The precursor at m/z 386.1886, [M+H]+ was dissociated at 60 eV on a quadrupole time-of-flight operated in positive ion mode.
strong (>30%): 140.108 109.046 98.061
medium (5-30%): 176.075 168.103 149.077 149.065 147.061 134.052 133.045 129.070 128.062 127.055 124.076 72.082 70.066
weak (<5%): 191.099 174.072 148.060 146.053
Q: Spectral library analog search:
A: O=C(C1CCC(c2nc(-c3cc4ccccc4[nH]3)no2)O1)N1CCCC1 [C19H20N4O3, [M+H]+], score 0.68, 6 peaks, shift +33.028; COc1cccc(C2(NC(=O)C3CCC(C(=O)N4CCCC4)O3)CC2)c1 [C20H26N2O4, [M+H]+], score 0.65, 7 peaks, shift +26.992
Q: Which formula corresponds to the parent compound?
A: C21H24FN3O3
Q: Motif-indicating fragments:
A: 109.046 = fluorobenzyl, 70.066 = pyrrolinium (proline/pyrrolidine immonium)
Q: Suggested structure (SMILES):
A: Cc1ccc(F)cc1C1(c2noc(C3CCC(C(=O)N4CCCC4)O3)n2)CC1
